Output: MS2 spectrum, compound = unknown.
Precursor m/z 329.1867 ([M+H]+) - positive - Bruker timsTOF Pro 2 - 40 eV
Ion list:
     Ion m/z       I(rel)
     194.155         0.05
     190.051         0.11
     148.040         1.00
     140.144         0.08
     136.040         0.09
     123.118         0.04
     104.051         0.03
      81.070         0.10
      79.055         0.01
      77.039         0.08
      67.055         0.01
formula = C19H24N2O3
smiles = C(Cn1c(=O)oc2ccccc21)C(=O)N1CCCC1C1CCCC1
name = 3-[3-(2-cyclopentylpyrrolidin-1-yl)-3-oxopropyl]-2,3-dihydro-1,3-benzoxazol-2-one
